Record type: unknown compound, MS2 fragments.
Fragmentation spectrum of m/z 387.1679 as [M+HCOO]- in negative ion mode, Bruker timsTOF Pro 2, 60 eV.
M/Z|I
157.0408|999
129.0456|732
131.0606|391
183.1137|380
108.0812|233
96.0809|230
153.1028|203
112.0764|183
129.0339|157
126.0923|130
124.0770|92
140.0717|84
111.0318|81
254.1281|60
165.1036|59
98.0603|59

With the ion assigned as [M+HCOO]-, the free molecule has mass 387.1679 - 44.9982 = 342.1697.
Within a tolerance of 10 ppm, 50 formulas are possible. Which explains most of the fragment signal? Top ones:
C18H22N4O3 +1.5 ppm, 100%
C16H19FN8 -5.8 ppm, 100%
C18H22F4N2 -6.5 ppm, 100%
In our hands C18H22N4O3 and C16H19FN8 covered the product ions equally; we went with C18H22N4O3 (+1.5 ppm, RDBE 10).
Explained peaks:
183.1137 C9H15N2O2-, loss of C10H8N2O3
157.0408 C9H5N2O-, loss of C10H18N2O4
131.0606 C8H7N2-, loss of C11H16N2O5
129.0456 C8H5N2-, loss of C11H18N2O5
108.0812 C7H10N-, loss of C12H13N3O5
What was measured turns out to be CNC(=O)C12CCOCC1CN(C(=O)Cc1ccc3cn[nH]c3c1)C2, i.e. C18H22N4O3.
